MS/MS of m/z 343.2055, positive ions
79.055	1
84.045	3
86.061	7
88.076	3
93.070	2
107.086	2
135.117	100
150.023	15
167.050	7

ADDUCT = [M+H]+
CANDIDATE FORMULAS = C17H30N2O3S (+1.5 ppm), C13H30N2O8 (-5.8 ppm), C14H32Cl2N4O (+8.5 ppm); 36 CHNOPSFCl formulas within 10 ppm
FORMULA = C17H30N2O3S
FRAGMENTS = 150.023 C4H8NO3S+; 135.117 C10H15+; 88.076 C4H10NO+; 86.061 C4H8NO+
NAME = N-[1-(adamantan-1-yl)propyl]morpholine-4-sulfonamide
SMILES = CCC(NS(=O)(=O)N1CCOCC1)C12CC3CC(CC(C3)C1)C2
INSTRUMENT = Bruker timsTOF Pro 2
COLLISION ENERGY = 40 eV
CCS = 176.6
